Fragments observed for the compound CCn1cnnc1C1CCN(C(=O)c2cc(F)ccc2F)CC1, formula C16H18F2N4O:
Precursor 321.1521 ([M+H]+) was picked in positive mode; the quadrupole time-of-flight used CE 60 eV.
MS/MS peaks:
strong (>30%): 113.0201 [C6H3F2+] 141.0151 [C7H3F2O+]
medium (5-30%): 141.0275
